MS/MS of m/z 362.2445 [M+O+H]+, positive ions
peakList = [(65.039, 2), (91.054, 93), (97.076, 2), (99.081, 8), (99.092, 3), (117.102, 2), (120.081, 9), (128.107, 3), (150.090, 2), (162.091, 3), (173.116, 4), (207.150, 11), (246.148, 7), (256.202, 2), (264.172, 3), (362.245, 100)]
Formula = C20H31N3O2
Fragments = 207.150 C12H19N2O+, 120.081 C8H10N+, 99.092 C5H11N2+, 99.081 C6H11O+, 91.054 C7H7+
Groups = amide; tertiary amine; benzene ring
Smiles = CC(C)(C)CC(=O)NCC(=O)N1CCCN(Cc2ccccc2)CC1
Instrument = Bruker timsTOF Pro 2
Collision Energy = 20/40/60 eV combined
Ccs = 187.4
